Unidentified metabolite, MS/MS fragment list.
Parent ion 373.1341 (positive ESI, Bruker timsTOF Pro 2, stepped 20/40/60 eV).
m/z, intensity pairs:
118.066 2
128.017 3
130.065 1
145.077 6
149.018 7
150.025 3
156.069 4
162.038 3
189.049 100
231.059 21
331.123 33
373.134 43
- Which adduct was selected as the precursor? [M+H]+
- Formula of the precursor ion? C18H21N4O3S+
- Assign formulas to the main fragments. 331.123 C16H19N4O2S+, 231.059 C12H11N2OS+, 189.049 C10H9N2S+
- What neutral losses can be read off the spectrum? C2H2O (ketene) to 331.123
- Based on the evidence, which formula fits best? C18H20N4O3S
- Structure, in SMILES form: CC(=O)N(c1ccccc1)c1nc(Cn2c(C(C)(C)C)noc2=O)cs1
